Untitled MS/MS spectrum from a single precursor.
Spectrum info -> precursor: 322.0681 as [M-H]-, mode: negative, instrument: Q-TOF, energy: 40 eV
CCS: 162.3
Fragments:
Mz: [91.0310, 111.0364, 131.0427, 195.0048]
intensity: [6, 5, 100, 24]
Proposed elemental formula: C11H15F2N3O4S. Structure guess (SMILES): O=C(O)C1CCCCN1S(=O)(=O)c1cnn(CC(F)F)c1. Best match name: 1-{[1-(2,2-difluoroethyl)-1H-pyrazol-4-yl]sulfonyl}piperidine-2-carboxylic acid.
